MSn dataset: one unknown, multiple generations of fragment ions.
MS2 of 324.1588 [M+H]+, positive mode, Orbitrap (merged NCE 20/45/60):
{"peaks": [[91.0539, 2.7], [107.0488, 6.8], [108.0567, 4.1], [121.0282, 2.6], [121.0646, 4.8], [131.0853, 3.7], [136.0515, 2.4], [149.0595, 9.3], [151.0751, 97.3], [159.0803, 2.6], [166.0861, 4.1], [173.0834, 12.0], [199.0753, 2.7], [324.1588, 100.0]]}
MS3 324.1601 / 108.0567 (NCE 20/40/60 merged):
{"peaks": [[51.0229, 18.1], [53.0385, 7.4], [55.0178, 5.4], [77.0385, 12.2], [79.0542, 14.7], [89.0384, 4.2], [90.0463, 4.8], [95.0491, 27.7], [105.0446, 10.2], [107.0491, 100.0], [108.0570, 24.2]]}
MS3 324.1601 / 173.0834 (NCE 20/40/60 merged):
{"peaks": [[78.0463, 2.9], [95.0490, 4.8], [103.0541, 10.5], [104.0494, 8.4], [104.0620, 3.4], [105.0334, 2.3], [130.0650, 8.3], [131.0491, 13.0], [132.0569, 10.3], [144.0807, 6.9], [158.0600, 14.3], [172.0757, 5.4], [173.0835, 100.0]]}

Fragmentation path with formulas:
C20H22NO3+, minus C13H14NO2 gives C7H8O+
C20H22NO3+, minus C9H11O2 gives C11H11NO+
1. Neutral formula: C20H21NO3
2. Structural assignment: c1ccc2c(c1)c(=O)cc(CCc1ccc(OC)c(OC)c1)n2C
